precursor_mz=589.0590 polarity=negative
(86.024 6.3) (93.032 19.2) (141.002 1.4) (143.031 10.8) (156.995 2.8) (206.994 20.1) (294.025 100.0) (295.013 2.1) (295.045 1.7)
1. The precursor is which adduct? [2M-H]-
2. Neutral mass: 295.0326
3. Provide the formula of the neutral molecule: C10H11F2NO5S
4. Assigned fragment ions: 294.025 C10H10F2NO5S-; 143.031 C7H5F2O-; 86.024 C3H4NO2-
5. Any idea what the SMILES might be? CN(CC(=O)O)S(=O)(=O)c1ccccc1OC(F)F
6. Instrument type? Bruker timsTOF Pro 2
7. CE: 20/40/60 eV combined
8. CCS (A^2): 213.8
